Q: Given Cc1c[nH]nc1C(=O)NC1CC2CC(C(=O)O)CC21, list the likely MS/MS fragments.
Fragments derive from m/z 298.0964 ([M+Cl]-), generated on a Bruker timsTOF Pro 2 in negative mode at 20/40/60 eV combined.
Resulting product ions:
262.120 100 C13H16N3O3-
244.109 43 C13H14N3O2-
81.046 7 C4H5N2-
150.066 7 C7H8N3O-
298.098 7
124.051 4 C5H6N3O-
173.108 3
